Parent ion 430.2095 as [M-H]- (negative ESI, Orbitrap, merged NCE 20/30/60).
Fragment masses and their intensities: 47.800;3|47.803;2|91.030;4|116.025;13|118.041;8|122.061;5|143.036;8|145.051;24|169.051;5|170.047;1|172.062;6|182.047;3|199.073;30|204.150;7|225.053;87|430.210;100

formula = C22H25N9O
smiles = CN1CCN(Cc2ccc(NC(=O)c3[nH]ncc3Nc3ncnc4[nH]ccc34)cc2)CC1
